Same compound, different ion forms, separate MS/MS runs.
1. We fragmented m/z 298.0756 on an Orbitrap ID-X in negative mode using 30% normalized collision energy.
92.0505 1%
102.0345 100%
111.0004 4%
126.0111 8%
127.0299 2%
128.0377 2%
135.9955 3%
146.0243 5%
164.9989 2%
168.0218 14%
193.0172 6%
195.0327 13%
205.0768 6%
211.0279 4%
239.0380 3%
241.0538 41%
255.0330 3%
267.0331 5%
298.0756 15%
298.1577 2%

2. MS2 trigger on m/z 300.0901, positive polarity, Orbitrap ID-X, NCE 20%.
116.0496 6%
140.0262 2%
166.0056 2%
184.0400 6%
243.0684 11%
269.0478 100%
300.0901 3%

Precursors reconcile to 299.0829 from 298.0756 as [M-H]-; 299.0828 from 300.0901 as [M+H]+.
FORMULA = C16H14ClN3O
FRAGMENTS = from the [M-H]- precursor, 241.0538 C14H10ClN2-, 195.0327 C9H8ClN2O-, 168.0218 C8H7ClNO-, 126.0111 C6H5ClN-, 102.0345 C7H4N-
SMILES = CNC(=O)c1cc(Cl)ccc1NCc1ccc(C#N)cc1
